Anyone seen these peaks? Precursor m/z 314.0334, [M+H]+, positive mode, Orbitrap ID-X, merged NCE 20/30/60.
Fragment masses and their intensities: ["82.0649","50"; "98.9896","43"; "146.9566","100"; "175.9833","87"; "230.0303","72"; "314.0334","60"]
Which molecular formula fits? C13H15NO2S3
Candidate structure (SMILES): c1csc(S(=O)(=O)N2CCC(c3cccs3)CC2)c1
